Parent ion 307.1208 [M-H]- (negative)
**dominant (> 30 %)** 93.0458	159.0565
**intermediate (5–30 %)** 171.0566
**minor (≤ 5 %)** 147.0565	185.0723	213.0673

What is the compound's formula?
C17H16N4O2
Contained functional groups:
amide, benzene ring, pyridine, pyrimidine
Write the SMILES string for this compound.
c1cnccc1NC(=O)CCCc1nc(=O)c2ccccc2[nH]1
MS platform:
Orbitrap ID-X
CE:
NCE 60
